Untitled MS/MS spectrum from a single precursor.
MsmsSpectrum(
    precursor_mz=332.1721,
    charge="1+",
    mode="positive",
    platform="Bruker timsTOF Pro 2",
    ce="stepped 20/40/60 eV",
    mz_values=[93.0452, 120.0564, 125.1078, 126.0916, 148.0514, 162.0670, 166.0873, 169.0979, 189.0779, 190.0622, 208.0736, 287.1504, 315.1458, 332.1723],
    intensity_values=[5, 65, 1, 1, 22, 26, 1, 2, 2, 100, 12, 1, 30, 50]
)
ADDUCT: [M+H]+
FORMULA: C16H21N5O3
SMILES: Cc1oc(-c2cnn(C)c2)nc1C(=O)N1CC(C(N)=O)CCC1C
